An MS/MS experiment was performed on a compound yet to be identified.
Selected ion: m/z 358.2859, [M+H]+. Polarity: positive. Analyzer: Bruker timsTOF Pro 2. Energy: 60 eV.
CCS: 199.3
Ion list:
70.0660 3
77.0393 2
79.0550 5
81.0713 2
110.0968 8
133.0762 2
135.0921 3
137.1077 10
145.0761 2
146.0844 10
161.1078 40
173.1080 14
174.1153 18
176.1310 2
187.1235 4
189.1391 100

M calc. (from [M+H]+): 358.2859 - 1.0073 = 357.2786 Da
8 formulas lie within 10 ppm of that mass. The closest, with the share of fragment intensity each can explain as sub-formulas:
C19H36FN3O2 -1.5 ppm, 8%
C22H35N3O +1.7 ppm, 95%
C20H40NO2P -2.9 ppm, 7%
C15H32FN9 +6.0 ppm, 23%
C19H39N3OS -7.7 ppm, 8%
Assigned: C22H35N3O; ppm error +1.7; rings + double bonds 7.
Subformula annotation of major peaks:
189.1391 C12H17N2+, loss of C10H19NO
187.1235 C12H15N2+, loss of C10H21NO
174.1153 C11H14N2+, loss of C11H22NO
173.1080 C11H13N2+, loss of C11H23NO
161.1078 C10H13N2+, loss of C12H23NO
146.0844 C9H10N2+, loss of C13H26NO
137.1077 C8H13N2+, loss of C14H23NO
110.0968 C7H12N+, loss of C15H24N2O
79.0550 C6H7+, loss of C16H29N3O
Annotated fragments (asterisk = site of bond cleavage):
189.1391 *CCCC(*)c1nc2c(n1C)CCCC2
187.1235 *CCCC(*)c1nc2c(n1C)CCCC2
174.1153 *CCC(*)c1nc2c(n1C)CCCC2
173.1080 *CCC(*)c1nc2c(n1C)CCCC2
Confirmed: C1(C(=O)N2CCCC2c2nc3c(n2C)CCCC3)CCC(C(C)C)CC1 (C22H35N3O).
